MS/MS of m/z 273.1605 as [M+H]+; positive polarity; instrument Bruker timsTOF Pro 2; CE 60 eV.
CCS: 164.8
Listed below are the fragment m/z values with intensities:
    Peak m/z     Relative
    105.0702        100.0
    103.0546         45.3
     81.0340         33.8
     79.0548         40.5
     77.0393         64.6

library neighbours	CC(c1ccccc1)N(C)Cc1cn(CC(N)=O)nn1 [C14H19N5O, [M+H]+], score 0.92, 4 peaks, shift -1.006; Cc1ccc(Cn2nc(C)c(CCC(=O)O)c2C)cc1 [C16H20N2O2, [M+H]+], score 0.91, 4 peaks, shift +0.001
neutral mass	272.1525
candidate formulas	C9H20N8S (+0.2 ppm), C16H20N2O2 (+2.7 ppm), C13H24ClF3 (+5.0 ppm), C11H20F4N2O (+7.5 ppm), C13H24N2O2S (-9.6 ppm); 14 CHNOPSFCl formulas within 10 ppm
formula	C16H20N2O2
diagnostic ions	77.0393 = phenyl
groups	amide; tertiary amine; benzene ring; furan
smiles	c1ccccc1C(C)N(C)CC(=O)NCc1ccco1
